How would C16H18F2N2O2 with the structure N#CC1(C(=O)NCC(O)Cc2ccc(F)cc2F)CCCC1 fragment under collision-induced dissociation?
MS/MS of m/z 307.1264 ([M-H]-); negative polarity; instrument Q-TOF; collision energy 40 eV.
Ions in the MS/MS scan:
HIGH [>30%]: 94.0669 127.0372 [C7H5F2-]
MID [5-30%]: 84.0093 [C3H2NO2-] 92.0511 [C6H6N-] 107.0305 [C7H4F-] 134.0406 149.0293 164.0517 [C9H7FNO-]
